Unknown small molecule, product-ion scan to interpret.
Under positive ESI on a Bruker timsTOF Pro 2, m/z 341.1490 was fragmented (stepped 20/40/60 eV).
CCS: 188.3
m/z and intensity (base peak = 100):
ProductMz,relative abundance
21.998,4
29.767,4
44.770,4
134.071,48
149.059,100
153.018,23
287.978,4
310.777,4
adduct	[M+H]+
formula	C19H20N2O4
smiles	C1COc2ccc(CN3CC(C(=O)NC)Oc4ccccc43)cc2O1
